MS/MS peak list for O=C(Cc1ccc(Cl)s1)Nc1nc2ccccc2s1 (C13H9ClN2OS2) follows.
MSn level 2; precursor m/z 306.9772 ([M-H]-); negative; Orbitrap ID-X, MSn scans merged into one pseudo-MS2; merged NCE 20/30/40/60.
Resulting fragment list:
49.0082 3
92.9804 9
120.9754 7
122.0069 2
149.0177 100
156.9517 2
306.9761 4
